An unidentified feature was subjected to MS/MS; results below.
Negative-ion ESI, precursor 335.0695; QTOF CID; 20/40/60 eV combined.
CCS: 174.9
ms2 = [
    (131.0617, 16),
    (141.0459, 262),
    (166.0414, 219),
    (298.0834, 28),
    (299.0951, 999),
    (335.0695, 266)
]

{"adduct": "[M-H]-", "neutral_losses": "ClH (hydrogen chloride) to 299.0951", "formula": "C18H13ClN4O", "name": "2-(1-chloro-2-{pyrazolo[1,5-a]pyridin-3-yl}ethenyl)-8-methyl-3,4-dihydroquinazolin-4-one", "smiles": "Cc1cccc2c(=O)[nH]c(C(Cl)=Cc3cnn4ccccc34)nc12"}
